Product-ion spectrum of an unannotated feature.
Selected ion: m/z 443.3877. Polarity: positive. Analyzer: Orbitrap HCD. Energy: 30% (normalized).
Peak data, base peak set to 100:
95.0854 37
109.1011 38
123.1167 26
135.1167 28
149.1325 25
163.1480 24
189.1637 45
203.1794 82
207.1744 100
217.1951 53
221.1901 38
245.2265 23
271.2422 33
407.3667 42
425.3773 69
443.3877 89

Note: [M+H-H2O]+ assumed; M = 443.3877 + 17.0033 = 460.3910 Da.
Mass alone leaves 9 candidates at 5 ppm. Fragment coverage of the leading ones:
C24H53N4O2P +0.8 ppm, 58%
C30H52O3 -1.4 ppm, 94%
C23H49FN6O2 +1.9 ppm, 58%
C26H48N6O +4.4 ppm, 62%
For C30H52O3, m/z 207.1744 corresponds to C14H23O+; C26H48N6O offers no such fragment.
With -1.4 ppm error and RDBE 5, C30H52O3 fits the fragments better than the alternatives.
Explaining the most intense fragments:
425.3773 C30H49O+, loss of water (H2O)
217.1951 C16H25+, loss of C14H26O2
207.1744 C14H23O+, loss of C16H28O
203.1794 C15H23+, loss of C15H28O2
189.1637 C14H21+, loss of C16H30O2
The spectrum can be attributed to Protopanaxadiol, C30H52O3, CC(C)=CCCC(C)(O)C1CCC2(C)C1C(O)CC1C3(C)CCC(O)C(C)(C)C3CCC12C.
Similar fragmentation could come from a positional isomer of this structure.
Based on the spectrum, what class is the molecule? Triterpenoids
